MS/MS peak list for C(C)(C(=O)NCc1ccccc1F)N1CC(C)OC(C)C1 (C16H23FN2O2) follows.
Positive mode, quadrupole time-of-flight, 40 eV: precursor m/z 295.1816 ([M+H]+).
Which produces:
84.081 [0.11] "C5H10N+" | 96.081 [0.02] "C6H10N+" | 98.096 [0.03] "C6H12N+" | 100.076 [0.02] "C5H10NO+" | 114.091 [0.02] "C6H12NO+" | 124.112 [0.05] "C8H14N+" | 142.123 [1.00] "C8H16NO+"
Collision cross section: 171.4
